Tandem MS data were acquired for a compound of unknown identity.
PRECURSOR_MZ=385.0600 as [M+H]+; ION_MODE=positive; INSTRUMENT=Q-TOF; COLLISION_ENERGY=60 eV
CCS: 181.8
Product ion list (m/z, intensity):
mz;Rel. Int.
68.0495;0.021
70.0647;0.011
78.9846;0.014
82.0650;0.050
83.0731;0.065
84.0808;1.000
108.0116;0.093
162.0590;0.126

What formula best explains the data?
C14H16ClF3N2O3S
Write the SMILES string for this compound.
CS(=O)(=O)N1CCCC(C(=O)Nc2ccc(Cl)c(C(F)(F)F)c2)C1
Which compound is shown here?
N-[4-chloro-3-(trifluoromethyl)phenyl]-1-methanesulfonylpiperidine-3-carboxamide
